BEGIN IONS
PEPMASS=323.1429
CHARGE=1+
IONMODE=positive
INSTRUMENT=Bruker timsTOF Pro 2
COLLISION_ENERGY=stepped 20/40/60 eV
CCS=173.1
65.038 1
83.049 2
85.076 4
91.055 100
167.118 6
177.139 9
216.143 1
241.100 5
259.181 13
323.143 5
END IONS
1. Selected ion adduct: [M+H]+
2. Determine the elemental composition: C16H22N2O3S
3. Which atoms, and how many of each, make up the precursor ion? C16H23N2O3S+
4. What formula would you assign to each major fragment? 241.100 C11H17N2O2S+; 167.118 C9H15N2O+; 91.055 C7H7+; 85.076 C4H9N2+
5. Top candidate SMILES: c1cccc(CS(=O)(=O)N2CCN(C(=O)C3CCC3)CC2)c1
